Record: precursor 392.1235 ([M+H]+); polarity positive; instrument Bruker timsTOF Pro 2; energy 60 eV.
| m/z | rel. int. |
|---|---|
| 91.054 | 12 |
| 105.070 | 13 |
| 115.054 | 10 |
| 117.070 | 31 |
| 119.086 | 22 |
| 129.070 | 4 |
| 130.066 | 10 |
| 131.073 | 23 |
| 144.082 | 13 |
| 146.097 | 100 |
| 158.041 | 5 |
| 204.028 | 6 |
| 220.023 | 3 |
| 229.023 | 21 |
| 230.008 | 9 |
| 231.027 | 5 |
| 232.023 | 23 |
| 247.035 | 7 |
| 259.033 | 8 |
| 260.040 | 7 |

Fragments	229.023 C12H6FN2S+, 131.073 C9H9N+, 119.086 C9H11+, 117.070 C9H9+, 105.070 C8H9+
Diagnostic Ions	91.054 = benzyl/tropylium
Formula	C22H18FN3OS
Rdbe	15
Smiles	O=c1[nH]c(CN2CCc3ccccc3C2)nc2cc(-c3ccc(F)cc3)sc12
